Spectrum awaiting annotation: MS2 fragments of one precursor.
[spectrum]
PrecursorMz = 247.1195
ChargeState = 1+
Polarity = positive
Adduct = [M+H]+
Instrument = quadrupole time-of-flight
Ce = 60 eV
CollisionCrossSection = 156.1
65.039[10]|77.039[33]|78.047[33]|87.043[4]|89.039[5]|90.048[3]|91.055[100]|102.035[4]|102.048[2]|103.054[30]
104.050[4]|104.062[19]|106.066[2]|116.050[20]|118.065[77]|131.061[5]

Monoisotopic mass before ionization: 246.1117. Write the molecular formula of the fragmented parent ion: C12H15N4O2+. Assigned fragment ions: 91.055 C7H7+, 78.047 C6H6+, 77.039 C6H5+. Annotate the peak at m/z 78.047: C6H6+. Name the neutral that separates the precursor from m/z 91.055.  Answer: C5H8N4O2. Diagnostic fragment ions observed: 77.039 = phenyl. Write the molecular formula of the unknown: C12H14N4O2. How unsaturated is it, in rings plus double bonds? 8. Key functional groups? ester; methoxy; benzene ring. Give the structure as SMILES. COC(=O)CCn1nnc(-c2ccc(C)cc2)n1.
